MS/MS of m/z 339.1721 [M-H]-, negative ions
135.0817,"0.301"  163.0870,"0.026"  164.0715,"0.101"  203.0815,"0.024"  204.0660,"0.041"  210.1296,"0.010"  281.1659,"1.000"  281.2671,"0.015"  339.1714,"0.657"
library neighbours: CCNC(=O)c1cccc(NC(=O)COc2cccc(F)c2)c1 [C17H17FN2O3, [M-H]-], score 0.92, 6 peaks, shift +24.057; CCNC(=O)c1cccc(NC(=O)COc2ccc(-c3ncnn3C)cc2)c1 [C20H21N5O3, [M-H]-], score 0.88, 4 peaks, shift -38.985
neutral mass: 340.1787
formula: C20H24N2O3
smiles: CCNC(=O)c1cccc(NC(=O)COc2cc(C)ccc2CC)c1
instrument: Bruker timsTOF Pro 2
collision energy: 20 eV
ccs: 191.9
